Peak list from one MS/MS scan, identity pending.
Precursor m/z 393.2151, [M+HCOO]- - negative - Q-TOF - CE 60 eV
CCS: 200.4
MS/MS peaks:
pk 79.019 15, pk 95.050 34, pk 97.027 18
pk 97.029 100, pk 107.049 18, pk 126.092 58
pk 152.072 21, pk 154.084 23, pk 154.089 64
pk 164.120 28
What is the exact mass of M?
348.2161
Which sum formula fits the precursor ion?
C19H29N4O5-
Peak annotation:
164.120 C9H14N3-, 154.089 C8H12NO2-, 152.072 C8H10NO2-, 126.092 C7H12NO-, 107.049 C7H7O-, 97.029 C5H5O2-, 95.050 C6H7O-, 79.019 C5H3O-
Assignment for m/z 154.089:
C8H12NO2-
Which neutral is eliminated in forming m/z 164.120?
C10H15NO5
Identify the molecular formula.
C18H28N4O3
Calc. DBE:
7
Identify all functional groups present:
alcohol, urea, pyrazole
Annotation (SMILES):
Cn1cc(NC(=O)NCC2CC3CC2C(O)C3O)c(C2CCCC2)n1
